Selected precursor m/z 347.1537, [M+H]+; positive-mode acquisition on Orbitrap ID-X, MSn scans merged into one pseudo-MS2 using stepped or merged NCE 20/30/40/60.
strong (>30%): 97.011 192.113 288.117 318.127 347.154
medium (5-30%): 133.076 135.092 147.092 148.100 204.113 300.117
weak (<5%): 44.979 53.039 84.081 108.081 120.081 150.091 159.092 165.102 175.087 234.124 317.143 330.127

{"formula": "C17H22N4O2S", "smiles": "O=C(CN1CCc2[nH]cnc2C12CCOCC2)NCc1cccs1"}
